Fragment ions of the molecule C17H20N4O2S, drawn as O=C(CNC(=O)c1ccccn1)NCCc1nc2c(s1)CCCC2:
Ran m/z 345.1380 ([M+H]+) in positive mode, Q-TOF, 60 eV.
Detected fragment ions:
strong (>30%): 166.069 78.034 138.038
medium (5-30%): 154.069 106.029 79.054 135.056 113.043
weak (<5%): 77.039 126.037 85.011
Ion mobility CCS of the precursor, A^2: 179.4
